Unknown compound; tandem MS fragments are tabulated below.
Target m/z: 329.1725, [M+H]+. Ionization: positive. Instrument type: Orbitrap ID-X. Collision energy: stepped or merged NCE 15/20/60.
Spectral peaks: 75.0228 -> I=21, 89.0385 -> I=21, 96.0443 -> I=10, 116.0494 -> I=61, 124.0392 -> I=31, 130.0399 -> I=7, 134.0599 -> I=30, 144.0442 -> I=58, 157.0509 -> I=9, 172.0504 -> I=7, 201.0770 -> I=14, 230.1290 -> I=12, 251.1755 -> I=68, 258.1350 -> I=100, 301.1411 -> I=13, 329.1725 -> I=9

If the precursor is [M+H]+, then M = 329.1725 - 1.0073 = 328.1652 Da.
The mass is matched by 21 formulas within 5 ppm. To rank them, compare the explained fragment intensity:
C16H20N6O2 +1.4 ppm, 100%
C13H21FN6O3 -2.1 ppm, 55%
C11H21ClN10 +4.0 ppm, 54%
C14H25N4O3P -3.7 ppm, 52%
C16H28N2OS2 +2.8 ppm, 45%
Of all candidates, C16H20N6O2 explains the product ions best (+1.4 ppm, RDBE 10).
Fragment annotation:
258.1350 C13H16N5O+, loss of C3H5NO
144.0442 C9H6NO+, loss of C7H15N5O
134.0599 C8H8NO+, loss of C8H13N5O
124.0392 C6H6NO2+, loss of C10H15N5
116.0494 C8H6N+, loss of C8H15N5O2
89.0385 C7H5+, loss of C9H16N6O2
75.0228 C6H3+, loss of C10H18N6O2
The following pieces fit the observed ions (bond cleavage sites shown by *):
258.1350 *N1CCN(C(=O)c2cccc(-n3ccnn3)c2)CC1
75.0228 *c1cccc(*)c1
ID: CCNC(=O)N1CCN(C(=O)c2cccc(-n3ccnn3)c2)CC1  FORMULA: C16H20N6O2
